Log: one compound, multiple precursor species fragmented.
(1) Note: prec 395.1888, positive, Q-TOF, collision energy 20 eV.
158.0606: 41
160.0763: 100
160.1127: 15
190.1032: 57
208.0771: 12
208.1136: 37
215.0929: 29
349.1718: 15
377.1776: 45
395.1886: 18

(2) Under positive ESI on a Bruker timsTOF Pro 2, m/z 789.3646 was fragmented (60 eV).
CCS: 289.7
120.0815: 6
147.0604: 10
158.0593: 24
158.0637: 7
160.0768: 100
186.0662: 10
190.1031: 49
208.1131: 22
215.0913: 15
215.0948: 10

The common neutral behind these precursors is 394.1815 from 395.1888 as [M+H]+; 394.1787 from 789.3646 as [2M+H]+.
1. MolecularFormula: C22H23FN4O2
2. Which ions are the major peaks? from the [2M+H]+ precursor, 215.0913 C11H11N4O+, 208.1131 C12H15FNO+, 190.1031 C12H13FN+, 186.0662 C10H8N3O+, 147.0604 C10H8F+
3. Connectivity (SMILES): Cc1ccc(-n2cc(C(=O)N3CCC(O)(Cc4ccc(F)cc4)CC3)nn2)cc1
